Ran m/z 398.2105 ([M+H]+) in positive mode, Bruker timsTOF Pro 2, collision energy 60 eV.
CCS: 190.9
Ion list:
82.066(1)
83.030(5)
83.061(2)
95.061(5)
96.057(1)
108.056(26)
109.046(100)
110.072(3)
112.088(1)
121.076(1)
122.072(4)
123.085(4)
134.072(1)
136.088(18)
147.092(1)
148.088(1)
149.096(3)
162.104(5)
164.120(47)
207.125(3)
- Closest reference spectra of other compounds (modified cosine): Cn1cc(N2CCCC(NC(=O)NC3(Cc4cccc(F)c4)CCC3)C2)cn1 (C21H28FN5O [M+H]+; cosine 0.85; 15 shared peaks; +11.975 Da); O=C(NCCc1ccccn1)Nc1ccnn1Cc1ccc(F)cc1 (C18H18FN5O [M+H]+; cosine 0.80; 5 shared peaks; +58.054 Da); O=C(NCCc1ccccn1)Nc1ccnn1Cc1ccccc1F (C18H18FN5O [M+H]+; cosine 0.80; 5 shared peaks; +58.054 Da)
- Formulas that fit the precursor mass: C17H33FNO6P (+0.7 ppm), C20H24FN7O (+1.5 ppm), C12H25F6N7O (+1.9 ppm), C15H24F5N7 (+4.8 ppm), C22H27N3O4 (+7.7 ppm); 67 CHNOPSFCl formulas within 10 ppm
- Which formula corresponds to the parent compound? C20H24FN7O
- Any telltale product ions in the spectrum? 109.046 = fluorobenzyl
- SMILES: Cn1cc(N2CCCC(NC(=O)Nc3ccnn3Cc3ccc(F)cc3)C2)cn1
